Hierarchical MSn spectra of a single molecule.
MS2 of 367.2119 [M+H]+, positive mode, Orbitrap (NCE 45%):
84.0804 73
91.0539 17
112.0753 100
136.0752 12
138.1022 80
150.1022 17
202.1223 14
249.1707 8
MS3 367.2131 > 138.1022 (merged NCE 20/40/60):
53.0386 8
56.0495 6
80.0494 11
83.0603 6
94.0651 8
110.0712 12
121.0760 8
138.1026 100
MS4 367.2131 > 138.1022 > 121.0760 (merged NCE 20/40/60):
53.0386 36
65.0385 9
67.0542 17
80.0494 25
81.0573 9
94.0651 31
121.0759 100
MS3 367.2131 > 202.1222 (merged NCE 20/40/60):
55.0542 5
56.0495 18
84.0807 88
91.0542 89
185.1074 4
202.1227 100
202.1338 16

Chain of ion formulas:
C21H27N4O2+ -(C14H15NO2)-> C7H12N3+ -(H3N)-> C7H9N2+
C21H27N4O2+ -(C8H11N3O)-> C13H16NO+
- Formula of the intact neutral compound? C21H26N4O2
- What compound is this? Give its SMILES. Cn1nc2c(c1NC(=O)C1CCCN(C(=O)Cc3ccccc3)C1)CCC2
